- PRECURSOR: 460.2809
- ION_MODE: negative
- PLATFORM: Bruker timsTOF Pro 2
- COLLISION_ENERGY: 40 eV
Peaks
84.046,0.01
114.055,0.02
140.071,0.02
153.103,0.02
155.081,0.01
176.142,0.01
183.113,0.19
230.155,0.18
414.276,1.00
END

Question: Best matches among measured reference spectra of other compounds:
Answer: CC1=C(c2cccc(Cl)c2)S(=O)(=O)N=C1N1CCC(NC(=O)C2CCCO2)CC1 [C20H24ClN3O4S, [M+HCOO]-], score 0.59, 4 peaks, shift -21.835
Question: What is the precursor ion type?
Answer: [M+HCOO]-
Question: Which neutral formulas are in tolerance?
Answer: C19H37F4N3O2 (+1.2 ppm), C24H37N3O3 (-1.9 ppm), C24H40ClF2N (+2.3 ppm), C20H33N9O (+4.6 ppm); 32 CHNOPSFCl formulas within 10 ppm
Question: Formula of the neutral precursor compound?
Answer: C24H37N3O3
Question: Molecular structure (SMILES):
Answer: CC(C)c1cccc(C(C)C)c1NC(=O)CCN1CCN(C(=O)C2CCCO2)CC1
Question: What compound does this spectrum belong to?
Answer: N-[2,6-bis(propan-2-yl)phenyl]-3-[4-(oxolane-2-carbonyl)piperazin-1-yl]propanamide
